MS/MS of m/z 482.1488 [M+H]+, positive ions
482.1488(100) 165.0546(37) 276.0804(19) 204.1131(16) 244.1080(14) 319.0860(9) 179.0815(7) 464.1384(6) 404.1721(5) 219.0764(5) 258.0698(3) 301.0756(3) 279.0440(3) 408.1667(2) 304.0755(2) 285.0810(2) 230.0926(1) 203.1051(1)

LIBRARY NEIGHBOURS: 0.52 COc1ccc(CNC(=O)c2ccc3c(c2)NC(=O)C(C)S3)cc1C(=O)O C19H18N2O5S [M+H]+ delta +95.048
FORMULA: C23H23N5O5S
NEUTRAL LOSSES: H2O (water) to 464.1384
SMILES: COc1ccc(-c2nnc(SCC(=O)Nc3c(C)n(C)n(-c4ccccc4)c3=O)o2)cc1OC
INSTRUMENT: Orbitrap ID-X
COLLISION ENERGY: NCE 20%
